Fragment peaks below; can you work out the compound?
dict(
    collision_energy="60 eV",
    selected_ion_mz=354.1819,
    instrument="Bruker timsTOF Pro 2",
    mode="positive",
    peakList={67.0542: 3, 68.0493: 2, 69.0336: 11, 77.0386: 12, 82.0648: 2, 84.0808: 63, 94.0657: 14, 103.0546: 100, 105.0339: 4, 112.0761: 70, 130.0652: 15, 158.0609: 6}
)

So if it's [M+H]+, the molecule itself is 354.1819 - 1.0073 = 353.1746 Da.
Accurate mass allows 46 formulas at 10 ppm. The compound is C20H23N3O3 (+1.9 ppm, 11 rings plus double bonds).
Assign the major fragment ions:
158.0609 C10H8NO+, loss of C10H16N2O2
130.0652 C9H8N+, loss of C11H16N2O3
112.0761 C6H10NO+, loss of C14H14N2O2
94.0657 C6H8N+, loss of C14H16N2O3
84.0808 C5H10N+, loss of C15H14N2O3; tetrahydropyridinium (piperidine type)
77.0386 C6H5+, loss of C14H19N3O3; phenyl
69.0336 C4H5O+, loss of C16H19N3O2
For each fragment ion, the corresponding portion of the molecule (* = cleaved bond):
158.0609 *Cc1coc(-c2ccccc2)n1
84.0808 *C1CCN(*)CC1
77.0386 *c1ccccc1
69.0336 *C(=O)C1CC1
This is 1-cyclopropanecarbonyl-N-[(2-phenyl-1,3-oxazol-4-yl)methyl]piperidine-4-carboxamide (C20H23N3O3): O=C(NCc1coc(-c2ccccc2)n1)C1CCN(C(=O)C2CC2)CC1
